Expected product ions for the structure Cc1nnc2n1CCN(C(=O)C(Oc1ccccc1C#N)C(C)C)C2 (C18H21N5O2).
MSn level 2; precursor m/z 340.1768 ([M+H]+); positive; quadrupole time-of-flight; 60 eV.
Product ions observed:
big peaks (30-100%): 110.0719 137.0829. mid-size peaks (5-30%): 84.0560 96.0560 97.0636 139.0984.
Collision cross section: 177.3
